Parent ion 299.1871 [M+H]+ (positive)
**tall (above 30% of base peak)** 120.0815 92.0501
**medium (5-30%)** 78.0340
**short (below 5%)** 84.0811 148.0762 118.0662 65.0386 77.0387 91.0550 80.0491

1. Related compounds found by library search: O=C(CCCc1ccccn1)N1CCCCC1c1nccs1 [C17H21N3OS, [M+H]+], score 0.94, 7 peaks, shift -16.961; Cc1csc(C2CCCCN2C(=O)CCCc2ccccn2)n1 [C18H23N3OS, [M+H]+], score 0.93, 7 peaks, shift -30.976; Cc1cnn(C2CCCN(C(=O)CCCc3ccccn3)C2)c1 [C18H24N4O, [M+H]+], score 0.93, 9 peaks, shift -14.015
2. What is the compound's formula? C17H22N4O
3. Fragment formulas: 148.0762 C9H10NO+, 120.0815 C8H10N+, 92.0501 C6H6N+, 84.0811 C5H10N+, 78.0340 C5H4N+
4. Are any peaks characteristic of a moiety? 84.0811 = tetrahydropyridinium (piperidine type)
5. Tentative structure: C(=O)(CCCc1ccccn1)N1CCCC(n2cccn2)C1
6. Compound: 1-[3-(1H-pyrazol-1-yl)piperidin-1-yl]-4-(pyridin-2-yl)butan-1-one
7. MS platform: Bruker timsTOF Pro 2
8. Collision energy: 60 eV
9. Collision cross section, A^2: 167.8
